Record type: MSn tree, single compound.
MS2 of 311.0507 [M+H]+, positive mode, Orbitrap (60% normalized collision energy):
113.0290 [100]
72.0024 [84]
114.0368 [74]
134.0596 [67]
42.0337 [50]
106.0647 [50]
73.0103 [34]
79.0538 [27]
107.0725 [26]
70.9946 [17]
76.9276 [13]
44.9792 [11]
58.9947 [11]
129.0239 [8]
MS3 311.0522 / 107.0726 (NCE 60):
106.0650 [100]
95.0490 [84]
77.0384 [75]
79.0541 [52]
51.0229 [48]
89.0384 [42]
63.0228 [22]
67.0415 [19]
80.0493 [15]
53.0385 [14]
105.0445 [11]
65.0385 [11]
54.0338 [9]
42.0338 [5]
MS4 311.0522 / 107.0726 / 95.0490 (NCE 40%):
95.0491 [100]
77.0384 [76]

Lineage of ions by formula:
C13H15N2O3S2+, minus C6H6NO3S2 gives C7H9N+
formula	C13H14N2O3S2
smiles	S(=O)(=O)(Nc1ccc2c(c1)COC2)c1sc(C)nc1C
